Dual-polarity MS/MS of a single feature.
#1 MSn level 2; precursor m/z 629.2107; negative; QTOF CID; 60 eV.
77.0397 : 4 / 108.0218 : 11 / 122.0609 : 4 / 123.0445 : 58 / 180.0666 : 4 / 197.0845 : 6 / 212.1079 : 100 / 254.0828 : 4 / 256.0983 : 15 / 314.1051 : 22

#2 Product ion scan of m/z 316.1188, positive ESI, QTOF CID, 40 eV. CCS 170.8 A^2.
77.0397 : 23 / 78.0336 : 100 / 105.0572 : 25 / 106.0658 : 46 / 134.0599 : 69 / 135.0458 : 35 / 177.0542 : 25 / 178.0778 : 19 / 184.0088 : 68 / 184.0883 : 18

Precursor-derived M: 315.1090 from 629.2107 as [2M-H]-; 315.1115 from 316.1188 as [M+H]+.
Formula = C17H17NO5
Fragments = from the [2M-H]- precursor, 314.1051 C17H16NO5-; 256.0983 C15H14NO3-; 212.1079 C14H14NO-; 123.0445 C7H7O2-; 108.0218 C6H4O2-
Smiles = COc1cccc(OCC(=O)NCc2cccc(C(=O)O)c2)c1
